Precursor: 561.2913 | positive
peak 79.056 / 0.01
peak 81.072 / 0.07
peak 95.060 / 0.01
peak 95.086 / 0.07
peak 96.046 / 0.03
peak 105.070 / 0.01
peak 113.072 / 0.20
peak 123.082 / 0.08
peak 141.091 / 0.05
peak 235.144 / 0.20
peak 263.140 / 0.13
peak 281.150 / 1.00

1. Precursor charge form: [2M+H]+
2. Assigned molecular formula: C14H20N2O4
3. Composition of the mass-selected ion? C28H41N4O8+
4. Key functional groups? carboxylic acid, amide
5. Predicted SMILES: C(=O)(CC1CCC(C(=O)O)CC1)Nc1c(C)noc1C
6. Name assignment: 4-{[(3,5-dimethyl-1,2-oxazol-4-yl)carbamoyl]methyl}cyclohexane-1-carboxylic acid
7. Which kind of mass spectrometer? Bruker timsTOF Pro 2
8. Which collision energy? stepped 20/40/60 eV
9. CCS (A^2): 223.0
